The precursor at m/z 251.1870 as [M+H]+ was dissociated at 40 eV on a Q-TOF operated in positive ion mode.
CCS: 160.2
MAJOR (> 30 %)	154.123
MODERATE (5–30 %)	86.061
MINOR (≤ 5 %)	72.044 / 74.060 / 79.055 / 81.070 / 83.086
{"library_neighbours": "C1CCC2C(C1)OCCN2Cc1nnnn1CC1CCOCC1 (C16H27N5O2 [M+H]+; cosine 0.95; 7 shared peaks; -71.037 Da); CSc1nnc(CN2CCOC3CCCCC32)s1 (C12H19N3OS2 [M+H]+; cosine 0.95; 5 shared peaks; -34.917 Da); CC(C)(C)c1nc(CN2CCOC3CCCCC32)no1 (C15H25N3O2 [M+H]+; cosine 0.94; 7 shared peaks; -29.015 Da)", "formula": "C13H22N4O", "fragments": "154.123 C9H16NO+; 86.061 C4H8NO+; 81.070 C6H9+", "smiles": "Cc1nnc(CN2CCOC3CCCCC32)n1C", "name": "4-[(4,5-dimethyl-4H-1,2,4-triazol-3-yl)methyl]-octahydro-2H-1,4-benzoxazine"}
